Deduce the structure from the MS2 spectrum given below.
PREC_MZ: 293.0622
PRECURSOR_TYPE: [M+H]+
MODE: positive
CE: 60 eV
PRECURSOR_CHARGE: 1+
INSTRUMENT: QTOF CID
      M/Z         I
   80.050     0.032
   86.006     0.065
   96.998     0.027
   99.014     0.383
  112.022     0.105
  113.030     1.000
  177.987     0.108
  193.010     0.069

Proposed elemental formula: C10H16N2O4S2. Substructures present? carboxylic acid, sulfonamide, thiazole. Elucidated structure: CCc1ncc(S(=O)(=O)NC(C(=O)O)C(C)C)s1.
